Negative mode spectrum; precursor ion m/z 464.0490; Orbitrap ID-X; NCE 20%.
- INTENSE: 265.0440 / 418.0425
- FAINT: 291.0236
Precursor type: [M+HCOO]-
Which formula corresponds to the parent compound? C19H15ClFN3O3S
Propose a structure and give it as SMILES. O=C(Nc1ccc(Cl)cc1)Nc1ccc(S(=O)(=O)Nc2ccc(F)cc2)cc1
